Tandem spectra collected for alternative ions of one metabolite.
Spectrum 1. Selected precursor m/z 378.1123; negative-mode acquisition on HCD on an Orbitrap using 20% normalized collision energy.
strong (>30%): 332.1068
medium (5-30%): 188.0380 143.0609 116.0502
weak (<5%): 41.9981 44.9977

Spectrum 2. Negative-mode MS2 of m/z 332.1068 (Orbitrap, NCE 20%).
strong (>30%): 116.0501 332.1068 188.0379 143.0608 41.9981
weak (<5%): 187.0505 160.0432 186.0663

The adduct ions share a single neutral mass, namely 333.1141 from 378.1123 as [M+HCOO]-; 333.1141 from 332.1068 as [M-H]-.
Which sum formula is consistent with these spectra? C16H19N3O3S. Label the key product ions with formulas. from the [M-H]- precursor, 188.0379 C7H10NO3S-, 160.0432 C6H10NO2S-, 143.0608 C9H7N2-, 41.9981 CNO-. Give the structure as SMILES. O=C(NCC1CCCS(=O)(=O)C1)c1ccnn1-c1ccccc1.
